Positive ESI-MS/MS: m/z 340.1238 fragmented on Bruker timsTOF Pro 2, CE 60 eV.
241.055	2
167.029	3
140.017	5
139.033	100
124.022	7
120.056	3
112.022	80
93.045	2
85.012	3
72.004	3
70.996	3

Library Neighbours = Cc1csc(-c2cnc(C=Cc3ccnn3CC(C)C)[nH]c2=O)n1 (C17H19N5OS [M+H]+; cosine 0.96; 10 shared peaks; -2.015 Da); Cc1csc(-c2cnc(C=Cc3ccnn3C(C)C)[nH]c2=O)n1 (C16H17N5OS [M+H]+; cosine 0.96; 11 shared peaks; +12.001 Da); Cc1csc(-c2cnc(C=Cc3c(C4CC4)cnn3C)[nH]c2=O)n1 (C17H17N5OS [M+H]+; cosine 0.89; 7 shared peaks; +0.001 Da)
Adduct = [M+H]+
Formula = C17H17N5OS
Precursor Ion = C17H18N5OS+
Smiles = Cc1csc(-c2cnc(C=Cc3ccnn3CC3CC3)[nH]c2=O)n1
Name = 2-{2-[1-(cyclopropylmethyl)-1H-pyrazol-5-yl]ethenyl}-5-(4-methyl-1,3-thiazol-2-yl)-3,4-dihydropyrimidin-4-one
